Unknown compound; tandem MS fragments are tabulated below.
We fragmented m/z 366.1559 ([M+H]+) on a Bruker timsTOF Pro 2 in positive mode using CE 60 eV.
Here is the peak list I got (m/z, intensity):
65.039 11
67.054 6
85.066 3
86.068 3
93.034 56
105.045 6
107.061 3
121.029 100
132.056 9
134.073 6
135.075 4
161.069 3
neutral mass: 365.1488
precursor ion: C19H20N5O3+
fragments: 121.029 C7H5O2+, 93.034 C6H5O+, 65.039 C5H5+
formula: C19H19N5O3
rdbe: 13
groups: amide; benzene ring
smiles: O=C(Nc1ccc(-n2cnnn2)cc1)c1ccc(OCC2CCCO2)cc1
